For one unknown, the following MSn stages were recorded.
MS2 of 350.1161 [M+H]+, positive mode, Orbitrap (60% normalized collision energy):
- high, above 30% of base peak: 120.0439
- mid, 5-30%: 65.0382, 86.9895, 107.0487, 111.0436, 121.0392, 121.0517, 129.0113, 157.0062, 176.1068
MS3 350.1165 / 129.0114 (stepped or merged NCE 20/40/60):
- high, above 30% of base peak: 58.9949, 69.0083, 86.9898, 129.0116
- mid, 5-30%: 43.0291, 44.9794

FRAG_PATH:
C16H20N3O4S+, minus C12H15NO3 gives C4H5N2OS+
Formula: C16H19N3O4S
Smiles: CCCCOc1ccc(C=NNC2=NC(=O)C(CC(=O)O)S2)cc1
